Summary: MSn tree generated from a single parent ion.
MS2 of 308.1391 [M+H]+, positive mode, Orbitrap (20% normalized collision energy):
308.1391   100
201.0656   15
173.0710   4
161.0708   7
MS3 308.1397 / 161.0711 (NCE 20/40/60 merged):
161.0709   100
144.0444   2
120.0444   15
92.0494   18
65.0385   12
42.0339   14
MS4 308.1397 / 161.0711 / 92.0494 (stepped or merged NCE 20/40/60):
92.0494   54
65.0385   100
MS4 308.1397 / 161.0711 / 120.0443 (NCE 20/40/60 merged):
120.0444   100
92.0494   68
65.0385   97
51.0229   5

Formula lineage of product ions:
C18H18N3O2+, minus C9H9NO gives C9H9N2O+, minus C2H3N gives C7H6NO+
What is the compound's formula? C18H17N3O2. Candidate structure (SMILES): Cc1nc(OCC(=O)NCc2ccccc2)c2ccccc2n1.
